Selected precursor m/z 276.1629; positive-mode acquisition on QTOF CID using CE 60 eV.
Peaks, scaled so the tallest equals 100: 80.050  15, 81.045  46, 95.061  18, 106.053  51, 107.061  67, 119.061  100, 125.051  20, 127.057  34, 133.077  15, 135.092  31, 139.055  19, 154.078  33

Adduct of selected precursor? [M+H]+
Identify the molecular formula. C14H18FN5
Library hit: 4-ethyl-5-fluoro-6-[4-(1H-imidazol-2-yl)piperidin-1-yl]pyrimidine
Propose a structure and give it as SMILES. CCc1ncnc(N2CCC(c3ncc[nH]3)CC2)c1F
